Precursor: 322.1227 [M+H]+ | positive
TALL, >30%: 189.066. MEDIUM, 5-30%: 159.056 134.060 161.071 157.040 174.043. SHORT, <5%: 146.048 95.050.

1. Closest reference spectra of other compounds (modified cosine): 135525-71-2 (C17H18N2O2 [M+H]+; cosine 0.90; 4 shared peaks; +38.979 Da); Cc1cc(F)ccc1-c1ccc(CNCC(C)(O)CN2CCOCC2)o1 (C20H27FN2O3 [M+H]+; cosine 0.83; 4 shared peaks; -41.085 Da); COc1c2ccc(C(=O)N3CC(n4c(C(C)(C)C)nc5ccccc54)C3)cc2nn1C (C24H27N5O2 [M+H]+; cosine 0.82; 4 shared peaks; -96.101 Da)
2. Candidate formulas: C11H22ClF2NO5 (-0.1 ppm), C15H19N3O3S (+2.2 ppm), C13H18F3N3OS (+9.8 ppm); 53 CHNOPSFCl formulas within 10 ppm
3. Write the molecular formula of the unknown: C15H19N3O3S
4. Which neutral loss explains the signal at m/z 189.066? C5H11NOS
5. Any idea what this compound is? methyl 8-{[3-(hydroxymethyl)thiomorpholin-4-yl]methyl}imidazo[1,2-a]pyridine-3-carboxylate
6. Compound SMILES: COC(=O)c1cnc2c(CN3CCSCC3CO)cccn12
7. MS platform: Bruker timsTOF Pro 2
8. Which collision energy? 40 eV
9. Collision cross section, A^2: 172.5
